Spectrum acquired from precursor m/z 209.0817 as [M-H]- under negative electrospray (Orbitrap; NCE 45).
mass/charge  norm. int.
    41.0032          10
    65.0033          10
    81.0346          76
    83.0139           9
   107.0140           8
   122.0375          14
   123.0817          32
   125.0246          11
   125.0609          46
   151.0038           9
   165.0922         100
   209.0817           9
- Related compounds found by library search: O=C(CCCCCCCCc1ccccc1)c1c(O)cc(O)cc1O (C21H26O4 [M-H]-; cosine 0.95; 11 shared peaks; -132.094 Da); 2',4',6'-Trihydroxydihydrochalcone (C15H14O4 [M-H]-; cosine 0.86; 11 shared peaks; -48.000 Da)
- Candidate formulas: C9H16F2OS (-0.1 ppm), C11H14O4 (-1.1 ppm), C6H15ClN4O2 (+3.0 ppm), C5H15N4O3P (+3.8 ppm)
- Composition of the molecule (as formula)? C11H14O4
- Annotated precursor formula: C11H13O4-
- The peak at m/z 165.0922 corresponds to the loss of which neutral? CO2
- State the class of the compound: Carbonyl compounds
- What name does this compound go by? phlorisovalerophenone
- Structure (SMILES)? CC(C)CC(=O)c1c(O)cc(O)cc1O
